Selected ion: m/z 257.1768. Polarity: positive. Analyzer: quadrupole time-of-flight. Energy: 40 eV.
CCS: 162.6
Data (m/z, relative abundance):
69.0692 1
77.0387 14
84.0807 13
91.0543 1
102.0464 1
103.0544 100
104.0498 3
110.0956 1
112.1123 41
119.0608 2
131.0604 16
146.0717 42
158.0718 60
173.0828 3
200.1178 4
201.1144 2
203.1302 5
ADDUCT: [M+H]+
CANDIDATE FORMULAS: C12H21FN4O (-1.6 ppm), C15H20N4 (+2.8 ppm), C14H25ClN2 (-4.3 ppm), C9H22F2N4O2 (-6.1 ppm), C14H24O4 (+8.1 ppm)
FORMULA: C15H20N4
SMILES: CCN(Cc1ncn(-c2ccccc2)n1)CC1CC1
